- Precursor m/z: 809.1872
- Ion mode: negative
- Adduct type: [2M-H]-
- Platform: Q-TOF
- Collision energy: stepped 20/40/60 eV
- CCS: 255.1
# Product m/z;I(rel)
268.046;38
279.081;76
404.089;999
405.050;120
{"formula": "C16H18F3N3O4S", "fragments": "279.081 C13H15N2O3S-", "groups": "amide; sulfonamide; benzene ring; pyridine; trifluoromethyl", "smiles": "CCN(CC)S(=O)(=O)c1ccc2nc(O)cc(C(=O)NCC(F)(F)F)c2c1", "name": "6-(diethylsulfamoyl)-2-hydroxy-N-(2,2,2-trifluoroethyl)quinoline-4-carboxamide"}
